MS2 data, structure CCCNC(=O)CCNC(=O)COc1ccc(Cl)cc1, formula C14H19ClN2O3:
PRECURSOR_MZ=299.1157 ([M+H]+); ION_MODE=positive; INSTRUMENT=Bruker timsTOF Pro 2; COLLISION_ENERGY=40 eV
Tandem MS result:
strong (>30%): 112.040 141.011
medium (5-30%): 77.039 111.001 113.016 114.092 186.032
weak (<5%): 72.045 109.040 120.082
Ion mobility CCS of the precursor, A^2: 177.4
